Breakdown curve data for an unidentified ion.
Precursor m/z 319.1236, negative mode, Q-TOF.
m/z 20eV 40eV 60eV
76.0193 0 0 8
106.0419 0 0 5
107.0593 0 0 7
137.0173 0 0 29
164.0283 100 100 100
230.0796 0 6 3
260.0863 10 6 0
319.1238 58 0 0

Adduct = [M-H]-
Fragments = 164.0283 C7H6N3S-, 137.0173 C6H5N2S-
Formula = C15H20N4O2S
Smiles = C1CC(C(CC(N)=O)Nc2ncnc3c(C)csc23)CCO1
